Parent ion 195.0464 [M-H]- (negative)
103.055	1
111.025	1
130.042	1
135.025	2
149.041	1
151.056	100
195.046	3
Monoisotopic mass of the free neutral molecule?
196.0536
What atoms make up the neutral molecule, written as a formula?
C10H9FO3
PRECURSOR_FORMULA:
C10H8FO3-
What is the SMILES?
O=C(O)C1CCc2cc(F)ccc2O1
MS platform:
Orbitrap ID-X
Which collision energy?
NCE 30
